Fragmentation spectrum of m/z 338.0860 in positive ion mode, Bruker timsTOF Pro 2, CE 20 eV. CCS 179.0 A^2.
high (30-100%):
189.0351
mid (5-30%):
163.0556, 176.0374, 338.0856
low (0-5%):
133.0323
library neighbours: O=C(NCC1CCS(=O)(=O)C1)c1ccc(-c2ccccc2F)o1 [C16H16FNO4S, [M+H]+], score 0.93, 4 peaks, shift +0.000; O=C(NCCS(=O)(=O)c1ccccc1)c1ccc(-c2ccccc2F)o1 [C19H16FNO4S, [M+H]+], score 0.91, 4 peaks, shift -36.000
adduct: [M+H]+
neutral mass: 337.0784
candidate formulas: C10H16ClN5O6 (-0.6 ppm), C16H16FNO4S (+0.9 ppm), C10H12N9O3P (-4.0 ppm), C10H19Cl2F2N3O3 (+4.7 ppm), C14H16ClN5OS (+6.9 ppm); 81 CHNOPSFCl formulas within 10 ppm
formula: C16H16FNO4S
smiles: O=C(NCC1CCS(=O)(=O)C1)c1ccc(-c2ccc(F)cc2)o1
